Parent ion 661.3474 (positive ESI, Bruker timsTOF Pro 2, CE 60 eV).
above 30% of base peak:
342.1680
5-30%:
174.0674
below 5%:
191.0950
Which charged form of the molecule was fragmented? [2M+Na]+
Composition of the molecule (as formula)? C18H25NO4
Formula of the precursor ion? C36H50N2NaO8+
Key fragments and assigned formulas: 342.1680 C18H25NNaO4+; 174.0674 C11H10O2+
Can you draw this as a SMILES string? CCCOc1ccc(OCC(=O)N2CCC3(CCOC3)C2)cc1
